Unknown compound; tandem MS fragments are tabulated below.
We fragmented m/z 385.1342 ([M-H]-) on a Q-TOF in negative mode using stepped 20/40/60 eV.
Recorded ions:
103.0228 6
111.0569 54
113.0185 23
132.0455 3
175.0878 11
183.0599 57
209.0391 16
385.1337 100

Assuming [M-H]-, what neutral mass results? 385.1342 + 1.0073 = 386.1415 Da.
Of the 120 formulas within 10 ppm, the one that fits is C19H22N4O3S (+0.6 ppm, RDBE 11).
Fragment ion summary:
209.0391 C9H9N2O2S-, loss of C10H12N2O
183.0599 C8H11N2OS-, loss of C11H10N2O2
175.0878 C10H11N2O-, loss of C9H10N2O2S
113.0185 C4H5N2S-, loss of C15H16N2O3
111.0569 C5H7N2O-, loss of C14H14N2O2S
Taken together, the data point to 2-methyl-N-[4-({[2-(2-oxo-2,3-dihydro-1H-indol-1-yl)ethyl]carbamoyl}methyl)-1,3-thiazol-2-yl]propanamide (C19H22N4O3S; CC(C)C(=O)Nc1nc(CC(=O)NCCN2C(=O)Cc3ccccc32)cs1).
